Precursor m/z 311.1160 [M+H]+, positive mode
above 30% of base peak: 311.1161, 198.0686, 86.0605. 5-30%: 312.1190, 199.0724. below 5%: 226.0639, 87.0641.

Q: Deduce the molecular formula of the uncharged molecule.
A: C15H19ClN2O3
Q: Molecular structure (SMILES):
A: O=C(C1COCCN1)N1CCOC(c2ccccc2Cl)C1
Q: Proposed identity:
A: 2-(2-chlorophenyl)-4-(morpholine-3-carbonyl)morpholine
Q: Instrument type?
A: Bruker timsTOF Pro 2
Q: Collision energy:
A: 20 eV
Q: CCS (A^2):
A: 170.0
